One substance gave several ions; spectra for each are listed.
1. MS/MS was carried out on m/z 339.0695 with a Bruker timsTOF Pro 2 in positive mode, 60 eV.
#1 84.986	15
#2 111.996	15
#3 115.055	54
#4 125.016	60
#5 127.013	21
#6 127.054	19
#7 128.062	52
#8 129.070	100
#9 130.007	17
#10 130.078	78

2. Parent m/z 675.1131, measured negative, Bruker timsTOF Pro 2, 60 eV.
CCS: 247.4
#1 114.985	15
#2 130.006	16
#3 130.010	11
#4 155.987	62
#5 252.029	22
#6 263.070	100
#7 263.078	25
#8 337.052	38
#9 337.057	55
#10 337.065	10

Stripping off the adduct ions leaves 338.0622 from 339.0695 as [M+H]+, 338.0602 from 675.1131 as [2M-H]-.
Formula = C14H15ClN4O2S
Fragments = from the [2M-H]- precursor, 155.987 C4H2N3O2S-
Smiles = O=C(CSc1n[nH]c(=O)[nH]1)NC1CC(c2cccc(Cl)c2)C1
Name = N-[3-(3-chlorophenyl)cyclobutyl]-2-[(5-oxo-4,5-dihydro-1H-1,2,4-triazol-3-yl)sulfanyl]acetamide
